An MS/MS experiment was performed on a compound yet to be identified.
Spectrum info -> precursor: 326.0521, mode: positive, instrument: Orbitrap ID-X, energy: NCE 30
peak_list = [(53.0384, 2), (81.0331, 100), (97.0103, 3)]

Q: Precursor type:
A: [M+H]+
Q: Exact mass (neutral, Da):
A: 325.0442
Q: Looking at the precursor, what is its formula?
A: C14H16NO4S2+
Q: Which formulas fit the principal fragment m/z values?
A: 81.0331 C5H5O+
Q: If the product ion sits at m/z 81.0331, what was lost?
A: C9H11NO3S2
Q: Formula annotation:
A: C14H15NO4S2
Q: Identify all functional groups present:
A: amide; sulfone; furan; thiophene
Q: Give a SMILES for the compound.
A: O=C(Cc1cccs1)N1CC(S(=O)(=O)Cc2ccco2)C1
